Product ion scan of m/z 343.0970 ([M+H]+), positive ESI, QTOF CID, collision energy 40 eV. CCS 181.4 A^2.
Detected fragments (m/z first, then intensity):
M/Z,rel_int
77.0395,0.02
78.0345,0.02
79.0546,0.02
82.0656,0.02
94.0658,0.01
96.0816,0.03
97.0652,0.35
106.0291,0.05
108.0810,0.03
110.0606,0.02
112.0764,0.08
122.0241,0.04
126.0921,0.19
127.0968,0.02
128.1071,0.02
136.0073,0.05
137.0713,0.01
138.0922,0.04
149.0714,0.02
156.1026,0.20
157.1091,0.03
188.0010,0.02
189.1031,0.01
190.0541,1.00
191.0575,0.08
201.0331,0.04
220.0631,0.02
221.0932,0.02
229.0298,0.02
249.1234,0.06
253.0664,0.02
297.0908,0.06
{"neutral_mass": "342.0886", "fragments": "190.0541 C7H12NO3S+, 156.1026 C8H14NO2+, 97.0652 C6H9O+", "formula": "C14H18N2O6S", "rdbe": "7", "smiles": "C1COC2(CCOCC2)CN1S(=O)(=O)c1ccc(C(=O)O)nc1", "name": "5-{1,9-dioxa-4-azaspiro[5.5]undecane-4-sulfonyl}pyridine-2-carboxylic acid"}
